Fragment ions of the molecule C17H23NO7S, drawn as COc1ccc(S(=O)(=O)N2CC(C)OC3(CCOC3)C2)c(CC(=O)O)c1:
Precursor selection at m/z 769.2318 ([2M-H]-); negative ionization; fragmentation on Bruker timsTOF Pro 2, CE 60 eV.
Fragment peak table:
240.0702;100 <C11H14NO3S->
185.0279;87 <C8H9O3S->
282.0814;13 <C13H16NO4S->
201.0230;5 <C8H9O4S->
121.0656;3 <C8H9O->
